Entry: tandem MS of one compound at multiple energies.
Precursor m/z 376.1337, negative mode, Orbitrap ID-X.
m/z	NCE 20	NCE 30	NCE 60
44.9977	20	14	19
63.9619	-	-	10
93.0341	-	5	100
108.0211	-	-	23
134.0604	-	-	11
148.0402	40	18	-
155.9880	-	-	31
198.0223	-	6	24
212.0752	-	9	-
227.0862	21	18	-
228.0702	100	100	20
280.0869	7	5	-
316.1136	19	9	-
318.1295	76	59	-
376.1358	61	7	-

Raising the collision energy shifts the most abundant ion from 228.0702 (C10H14NO3S-) to 93.0341 (C6H5O-).
Q: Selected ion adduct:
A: [M-H]-
Q: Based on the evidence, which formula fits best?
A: C18H23N3O4S
Q: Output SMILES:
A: CCC(C)NS(=O)(=O)c1ccc(OCC(=O)NCc2ccncc2)cc1
